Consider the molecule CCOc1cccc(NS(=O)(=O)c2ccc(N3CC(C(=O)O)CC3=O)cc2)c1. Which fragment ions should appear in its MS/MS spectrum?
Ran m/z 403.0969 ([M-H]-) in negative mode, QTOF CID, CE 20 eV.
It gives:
[99.009, 47]
[303.082, 562]
[357.057, 22]
[359.108, 492]
[373.087, 85]
[403.098, 999]
